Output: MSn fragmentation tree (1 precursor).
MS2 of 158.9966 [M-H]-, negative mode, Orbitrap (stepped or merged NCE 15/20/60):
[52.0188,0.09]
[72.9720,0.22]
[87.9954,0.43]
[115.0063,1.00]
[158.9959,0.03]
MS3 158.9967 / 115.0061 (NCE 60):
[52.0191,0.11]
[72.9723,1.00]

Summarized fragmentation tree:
C5H4ClN2O2-, minus CO2 gives C4H4ClN2-
State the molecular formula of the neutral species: C5H5ClN2O2
Write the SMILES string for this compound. Cn1ncc(Cl)c1C(=O)O
